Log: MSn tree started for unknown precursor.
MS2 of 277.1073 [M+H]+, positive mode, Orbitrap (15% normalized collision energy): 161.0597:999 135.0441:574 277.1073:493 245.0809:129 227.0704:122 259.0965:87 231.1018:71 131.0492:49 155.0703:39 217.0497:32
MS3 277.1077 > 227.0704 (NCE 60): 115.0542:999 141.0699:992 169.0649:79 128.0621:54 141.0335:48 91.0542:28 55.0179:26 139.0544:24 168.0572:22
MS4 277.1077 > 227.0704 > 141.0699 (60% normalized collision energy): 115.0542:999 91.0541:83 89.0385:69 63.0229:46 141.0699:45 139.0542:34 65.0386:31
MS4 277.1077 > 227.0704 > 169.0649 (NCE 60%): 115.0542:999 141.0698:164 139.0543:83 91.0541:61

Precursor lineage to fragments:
C15H17O5+ -(CH6O2)-> C14H11O3+ -(C3H2O3)-> C11H9+
C15H17O5+ -(CH6O2)-> C14H11O3+ -(C2H2O2)-> C12H9O+
Question: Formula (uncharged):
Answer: C15H16O5
Question: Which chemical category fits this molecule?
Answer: Kavalactones
Question: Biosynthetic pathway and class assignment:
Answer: Shikimates and Phenylpropanoids / Styrylpyrones
Question: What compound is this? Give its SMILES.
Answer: COC1=CC(=O)OC(CCc2ccc3c(c2)OCO3)C1
Question: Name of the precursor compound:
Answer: Dihydromethysticin
